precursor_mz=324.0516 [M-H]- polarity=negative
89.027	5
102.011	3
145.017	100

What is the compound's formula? C17H11NO6. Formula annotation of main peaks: 145.017 C8H3NO2-; 102.011 C7H2O-. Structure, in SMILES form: O=C(O)c1ccc2c(c1)C(=O)N(Cc1ccc3c(c1)OCO3)C2=O. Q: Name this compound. 2-[(1,3-dioxaindan-5-yl)methyl]-1,3-dioxo-2,3-dihydro-1H-isoindole-5-carboxylic acid. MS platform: Bruker timsTOF Pro 2. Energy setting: 60 eV. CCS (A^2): 182.1.
